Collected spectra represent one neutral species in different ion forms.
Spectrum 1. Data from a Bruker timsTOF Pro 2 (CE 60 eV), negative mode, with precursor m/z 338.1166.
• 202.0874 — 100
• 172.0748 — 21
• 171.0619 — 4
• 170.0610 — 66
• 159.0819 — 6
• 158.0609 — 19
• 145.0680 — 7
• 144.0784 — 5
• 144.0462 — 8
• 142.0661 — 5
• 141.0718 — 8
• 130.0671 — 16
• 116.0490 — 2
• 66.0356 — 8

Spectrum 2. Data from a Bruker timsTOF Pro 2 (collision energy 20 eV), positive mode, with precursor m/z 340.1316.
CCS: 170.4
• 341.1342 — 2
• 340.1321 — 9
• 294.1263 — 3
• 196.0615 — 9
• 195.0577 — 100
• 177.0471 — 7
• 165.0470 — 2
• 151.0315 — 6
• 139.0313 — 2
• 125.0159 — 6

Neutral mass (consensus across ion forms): 339.1239 from 338.1166 as [M-H]-; 339.1243 from 340.1316 as [M+H]+
formula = C17H22ClNO4
fragments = from the [M+H]+ precursor, 195.0577 C11H12ClO+; 177.0471 C11H10Cl+; 151.0315 C9H8Cl+; 125.0159 C7H6Cl+
smiles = CCCC(NC(=O)C1(c2ccccc2Cl)CCOCC1)C(=O)O
name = 2-{[4-(2-chlorophenyl)oxan-4-yl]formamido}pentanoic acid
